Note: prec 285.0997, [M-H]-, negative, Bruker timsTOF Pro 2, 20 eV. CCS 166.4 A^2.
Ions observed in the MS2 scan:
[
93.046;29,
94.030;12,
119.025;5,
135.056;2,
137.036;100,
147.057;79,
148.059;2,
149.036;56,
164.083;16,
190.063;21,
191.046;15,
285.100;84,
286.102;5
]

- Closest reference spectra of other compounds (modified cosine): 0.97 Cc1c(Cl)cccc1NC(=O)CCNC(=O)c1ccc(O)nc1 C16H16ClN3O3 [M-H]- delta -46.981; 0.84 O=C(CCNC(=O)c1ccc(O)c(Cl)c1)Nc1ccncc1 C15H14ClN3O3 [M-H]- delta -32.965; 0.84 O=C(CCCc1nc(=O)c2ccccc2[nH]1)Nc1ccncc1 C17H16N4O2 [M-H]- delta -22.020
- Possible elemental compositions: C14H14N4O3 (+1.3 ppm), C14H22O2S2 (+3.0 ppm), C13H19ClN2O3 (-5.0 ppm), C11H20F2O4S (+6.8 ppm), C9H20F2N4S2 (-9.7 ppm); 32 CHNOPSFCl formulas within 10 ppm
- What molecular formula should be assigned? C14H14N4O3
- Interpreted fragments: 149.036 C7H5N2O2-; 147.057 C8H7N2O-; 137.036 C6H5N2O2-
- Name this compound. 3-[(6-hydroxypyridin-3-yl)formamido]-N-(pyridin-4-yl)propanamide
- Best-matching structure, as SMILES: N(C(=O)CCNC(=O)c1ccc(O)nc1)c1ccncc1
